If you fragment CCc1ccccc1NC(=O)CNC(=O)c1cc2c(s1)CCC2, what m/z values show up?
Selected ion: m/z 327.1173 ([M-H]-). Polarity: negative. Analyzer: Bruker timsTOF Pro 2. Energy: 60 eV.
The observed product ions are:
69.9879 (36), 120.0827 (75), 121.0113 (134), 122.0208 (56), 123.0274 (999), 135.0268 (82)
Ion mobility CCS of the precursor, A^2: 184.8
